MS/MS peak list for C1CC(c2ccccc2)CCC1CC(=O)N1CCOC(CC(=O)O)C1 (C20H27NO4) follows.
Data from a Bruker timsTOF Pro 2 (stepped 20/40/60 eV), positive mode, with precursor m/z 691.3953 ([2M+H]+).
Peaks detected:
{"peaks": {"346.2017": [1.00, "C20H28NO4+"], "201.1271": [0.06, "C14H17O+"], "183.1167": [0.10, "C14H15+"], "155.0859": [0.05, "C12H11+"], "146.0813": [0.50, "C6H12NO3+"], "141.0720": 0.04, "128.0712": [0.19, "C6H10NO2+"], "91.0538": [0.04, "C7H7+"]}}
